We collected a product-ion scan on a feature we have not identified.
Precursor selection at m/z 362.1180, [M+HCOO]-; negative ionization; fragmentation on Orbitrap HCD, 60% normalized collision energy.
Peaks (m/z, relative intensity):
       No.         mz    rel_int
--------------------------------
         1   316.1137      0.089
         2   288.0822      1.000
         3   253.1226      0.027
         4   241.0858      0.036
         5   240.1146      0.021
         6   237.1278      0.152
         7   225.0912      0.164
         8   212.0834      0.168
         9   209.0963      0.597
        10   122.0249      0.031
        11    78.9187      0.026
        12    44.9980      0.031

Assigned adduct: [M+HCOO]-. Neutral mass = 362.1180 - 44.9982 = 317.1198 Da.
Tolerance 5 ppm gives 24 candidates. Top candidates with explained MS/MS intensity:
C16H19N3O2S 0.0 ppm, 99%
C14H13F2N7 -0.8 ppm, 99%
C16H16F5N -1.6 ppm, 99%
C9H16FN9OS +4.9 ppm, 95%
Coverage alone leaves C16H19N3O2S and C14H13F2N7 tied. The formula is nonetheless C16H19N3O2S (0.0 ppm, RDBE 9).
My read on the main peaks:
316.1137 C16H18N3O2S-, loss of formic acid from the adduct (CH2O2)
288.0822 C14H14N3O2S-, loss of C3H6O2 (methyl acetate or propionic acid)
These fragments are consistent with 6-cyclobutyl-N-(4-methanesulfonylphenyl)-2-methylpyrimidin-4-amine, C16H19N3O2S (Cc1nc(Nc2ccc(S(C)(=O)=O)cc2)cc(C2CCC2)n1).
